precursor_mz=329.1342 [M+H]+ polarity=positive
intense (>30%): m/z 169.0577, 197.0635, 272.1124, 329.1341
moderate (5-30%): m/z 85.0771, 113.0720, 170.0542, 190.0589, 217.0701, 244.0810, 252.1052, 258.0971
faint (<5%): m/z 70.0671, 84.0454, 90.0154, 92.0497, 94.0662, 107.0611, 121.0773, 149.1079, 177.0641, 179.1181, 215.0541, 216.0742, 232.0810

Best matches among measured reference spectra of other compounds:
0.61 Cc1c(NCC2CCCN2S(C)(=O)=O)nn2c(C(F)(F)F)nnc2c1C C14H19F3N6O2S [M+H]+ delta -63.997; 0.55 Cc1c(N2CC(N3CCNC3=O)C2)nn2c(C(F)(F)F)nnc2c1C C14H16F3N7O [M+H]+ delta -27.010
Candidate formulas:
C13H15F3N6O (+3.0 ppm), C14H24Cl2F2N2 (-4.7 ppm), C9H22FN6O2PS (+6.9 ppm), C20H21FOS (-8.5 ppm), C14H20F4O4 (-8.7 ppm); 60 CHNOPSFCl formulas within 10 ppm
Give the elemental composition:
C13H15F3N6O
SMILES:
Cc1c(N2CC(=O)NC(C)C2)nn2c(C(F)(F)F)nnc2c1C
Title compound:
4-[7,8-dimethyl-3-(trifluoromethyl)-[1,2,4]triazolo[4,3-b]pyridazin-6-yl]-6-methylpiperazin-2-one
MS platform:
Bruker timsTOF Pro 2
Which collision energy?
40 eV
CCS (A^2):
171.9
